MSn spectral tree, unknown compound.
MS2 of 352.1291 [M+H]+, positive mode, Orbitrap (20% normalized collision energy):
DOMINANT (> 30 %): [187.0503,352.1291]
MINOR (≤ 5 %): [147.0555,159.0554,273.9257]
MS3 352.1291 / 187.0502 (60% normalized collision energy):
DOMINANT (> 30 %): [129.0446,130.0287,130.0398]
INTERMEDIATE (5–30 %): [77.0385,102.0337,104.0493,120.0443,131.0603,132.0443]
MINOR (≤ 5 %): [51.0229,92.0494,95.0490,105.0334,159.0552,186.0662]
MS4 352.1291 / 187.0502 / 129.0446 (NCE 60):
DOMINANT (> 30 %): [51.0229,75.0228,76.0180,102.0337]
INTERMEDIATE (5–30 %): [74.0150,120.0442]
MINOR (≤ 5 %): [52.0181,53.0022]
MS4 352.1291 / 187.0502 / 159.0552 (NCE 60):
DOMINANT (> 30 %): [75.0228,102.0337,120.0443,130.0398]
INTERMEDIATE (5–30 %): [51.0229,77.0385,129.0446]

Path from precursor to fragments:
C19H18N3O4+, minus C9H11NO2 gives C10H7N2O2+, minus C2H2O2 gives C8H5N2+
C19H18N3O4+, minus C9H11NO2 gives C10H7N2O2+, minus CO gives C9H7N2O+
Formula	C19H17N3O4
Class	Carboxylic acids and derivatives / Amino acids, peptides, and analogues
Smiles	O=C(Cn1cnc2ccccc2c1=O)NC(Cc1ccccc1)C(=O)O
